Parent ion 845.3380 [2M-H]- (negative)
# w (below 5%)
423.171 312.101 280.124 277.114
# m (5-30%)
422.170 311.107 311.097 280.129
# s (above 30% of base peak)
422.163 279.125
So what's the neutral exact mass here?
423.1729
Provide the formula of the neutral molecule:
C22H25N5O2S
What's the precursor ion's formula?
C44H49N10O4S2-
Which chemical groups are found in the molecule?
lactam; thioether; benzene ring; pyrazole; pyrimidine
Which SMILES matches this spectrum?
O=C1CCC(CSc2nc3nn(-c4ccccc4)c(=O)c-3c3n2CCCCC3)CN1
Instrument:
Bruker timsTOF Pro 2
Collision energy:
60 eV
CCS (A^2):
274.8
